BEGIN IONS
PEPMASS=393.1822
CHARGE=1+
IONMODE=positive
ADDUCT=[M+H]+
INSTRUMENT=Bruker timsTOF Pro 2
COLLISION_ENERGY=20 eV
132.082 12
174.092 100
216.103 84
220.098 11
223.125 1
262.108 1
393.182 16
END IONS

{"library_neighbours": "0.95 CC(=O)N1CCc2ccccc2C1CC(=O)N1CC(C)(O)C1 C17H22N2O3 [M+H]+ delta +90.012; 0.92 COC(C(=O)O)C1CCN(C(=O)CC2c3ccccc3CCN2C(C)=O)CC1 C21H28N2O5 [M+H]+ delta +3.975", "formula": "C23H24N2O4", "fragments": "216.103 C13H14NO2+; 174.092 C11H12NO+; 132.082 C9H10N+", "smiles": "CC(=O)N1CCc2ccccc2C1CC(=O)N1CCc2c(cccc2C(=O)O)C1"}
